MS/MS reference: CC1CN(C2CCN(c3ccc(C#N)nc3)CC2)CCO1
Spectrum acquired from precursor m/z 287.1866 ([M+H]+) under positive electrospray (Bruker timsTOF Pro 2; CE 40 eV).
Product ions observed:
big peaks | 186.1036, 158.0726, 132.0565, 130.0410
mid-size peaks | 144.0583, 103.0298, 171.0798, 157.0662
small peaks | 184.0876, 170.0718, 159.0921, 105.0456, 156.0568, 131.0611
